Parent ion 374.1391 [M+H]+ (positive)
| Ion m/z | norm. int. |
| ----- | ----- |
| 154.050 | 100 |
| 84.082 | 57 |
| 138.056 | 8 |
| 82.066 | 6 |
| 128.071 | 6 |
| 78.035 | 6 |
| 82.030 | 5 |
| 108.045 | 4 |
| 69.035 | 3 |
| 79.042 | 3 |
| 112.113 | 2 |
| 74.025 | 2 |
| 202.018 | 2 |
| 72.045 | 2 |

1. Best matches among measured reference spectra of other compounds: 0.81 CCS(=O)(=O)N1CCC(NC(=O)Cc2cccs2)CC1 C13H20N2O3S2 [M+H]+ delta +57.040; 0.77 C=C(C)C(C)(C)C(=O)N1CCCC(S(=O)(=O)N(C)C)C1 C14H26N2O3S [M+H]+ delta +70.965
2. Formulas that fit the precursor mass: C15H23N3O6S (+2.9 ppm), C16H24NO7P (+7.5 ppm), C14H26F2NO4PS (+8.0 ppm), C14H22F3NO7 (-8.1 ppm); 94 CHNOPSFCl formulas within 10 ppm
3. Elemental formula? C15H23N3O6S
4. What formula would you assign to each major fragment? 138.056 C7H8NO2+, 128.071 C6H10NO2+, 84.082 C5H10N+, 82.066 C5H8N+, 78.035 C5H4N+
5. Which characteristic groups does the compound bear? ester, methoxy, sulfonamide, carbamate, piperidine
6. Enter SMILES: CCOC(=O)N1CCC(NS(=O)(=O)c2cc(C(=O)OC)n(C)c2)CC1
7. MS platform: Bruker timsTOF Pro 2
8. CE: 60 eV
9. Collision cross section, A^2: 183.9
